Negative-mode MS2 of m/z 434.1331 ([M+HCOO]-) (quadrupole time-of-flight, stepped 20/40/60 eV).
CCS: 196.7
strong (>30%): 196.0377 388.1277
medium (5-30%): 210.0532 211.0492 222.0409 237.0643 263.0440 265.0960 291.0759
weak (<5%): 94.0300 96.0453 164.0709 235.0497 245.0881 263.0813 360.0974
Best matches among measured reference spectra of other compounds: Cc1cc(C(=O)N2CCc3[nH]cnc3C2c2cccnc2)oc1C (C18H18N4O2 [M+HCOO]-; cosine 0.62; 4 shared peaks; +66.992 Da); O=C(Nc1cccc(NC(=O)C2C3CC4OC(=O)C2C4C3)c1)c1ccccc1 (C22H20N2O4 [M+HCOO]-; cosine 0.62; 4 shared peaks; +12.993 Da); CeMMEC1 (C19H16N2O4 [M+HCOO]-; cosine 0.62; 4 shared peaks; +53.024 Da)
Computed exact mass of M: 389.1351
Provide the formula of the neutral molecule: C20H18F3N3O2
What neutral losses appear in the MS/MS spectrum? CH2O2 (formic acid from the adduct) to 388.1277
What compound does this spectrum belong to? N-[(furan-2-yl)methyl]-1-[7-(trifluoromethyl)quinolin-4-yl]pyrrolidine-2-carboxamide
Give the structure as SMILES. O=C(NCc1ccco1)C1CCCN1c1ccnc2cc(C(F)(F)F)ccc12
